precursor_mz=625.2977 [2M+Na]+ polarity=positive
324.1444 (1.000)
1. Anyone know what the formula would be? C15H19N5O2
2. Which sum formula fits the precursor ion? C30H38N10NaO4+
3. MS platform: Bruker timsTOF Pro 2
4. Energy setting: 20/40/60 eV combined
5. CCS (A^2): 240.7
